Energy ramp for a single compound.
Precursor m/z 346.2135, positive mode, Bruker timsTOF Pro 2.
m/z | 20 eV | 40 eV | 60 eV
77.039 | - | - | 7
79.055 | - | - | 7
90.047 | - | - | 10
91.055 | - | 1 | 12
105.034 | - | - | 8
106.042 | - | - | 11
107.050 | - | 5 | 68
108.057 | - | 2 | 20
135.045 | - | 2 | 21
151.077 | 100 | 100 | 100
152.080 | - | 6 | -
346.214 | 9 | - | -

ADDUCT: [M+H]+
FRAGMENTS: 151.077 C9H11O2+, 135.045 C8H7O2+, 107.050 C7H7O+, 91.055 C7H7+
FORMULA: C19H27N3O3
SMILES: CCc1nnc(C2CCCN(Cc3ccc(OC)c(OC)c3)C2C)o1
